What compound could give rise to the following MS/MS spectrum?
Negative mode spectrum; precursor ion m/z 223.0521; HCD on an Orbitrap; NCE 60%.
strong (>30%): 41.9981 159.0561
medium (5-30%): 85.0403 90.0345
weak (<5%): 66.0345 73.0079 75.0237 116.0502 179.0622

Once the [M-H]- adduct is accounted for, M = 223.0521 + 1.0073 = 224.0594 Da.
formula_candidates=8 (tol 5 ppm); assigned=C10H9FN2O3; error=-1.5 ppm; rdbe=7
Peak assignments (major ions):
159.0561 C9H7N2O-, loss of CHFO2
116.0502 C8H6N-, loss of C2H2FNO3
90.0345 C6H4N-, loss of C4H4FNO3
85.0403 C3H5N2O-, loss of C7H3FO2
73.0079 C6H-, loss of C4H7FN2O3
41.9981 CNO-, loss of C9H8FNO2; cyanate
Bond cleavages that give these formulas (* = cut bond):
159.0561 *c1ccc(N2CCNC2=O)cc1*
85.0403 *N1CCNC1=O
Candidate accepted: O=C(O)c1cc(N2CCNC2=O)ccc1F, C10H9FN2O3.
